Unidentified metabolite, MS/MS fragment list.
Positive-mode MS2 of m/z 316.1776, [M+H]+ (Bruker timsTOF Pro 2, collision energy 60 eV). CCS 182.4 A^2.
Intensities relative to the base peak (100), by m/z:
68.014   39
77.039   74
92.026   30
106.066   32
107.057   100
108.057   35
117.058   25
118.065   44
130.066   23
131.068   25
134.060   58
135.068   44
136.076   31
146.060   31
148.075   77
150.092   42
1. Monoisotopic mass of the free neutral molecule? 315.1695
2. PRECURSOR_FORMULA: C16H22N5O2+
3. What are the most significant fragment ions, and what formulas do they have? 148.075 C9H10NO+; 135.068 C6H7N4+; 134.060 C8H8NO+; 118.065 C8H8N+; 77.039 C6H5+
4. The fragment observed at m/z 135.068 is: C6H7N4+
5. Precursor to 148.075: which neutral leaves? C7H12N4O
6. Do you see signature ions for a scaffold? 77.039 = phenyl
7. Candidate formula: C16H21N5O2
8. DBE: 9
9. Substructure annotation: amide, methoxy, aniline nitrogen, benzene ring, piperazine
10. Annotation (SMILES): O(C)c1cccc(N2CCN(C(=O)c3cnnn3CC)CC2)c1
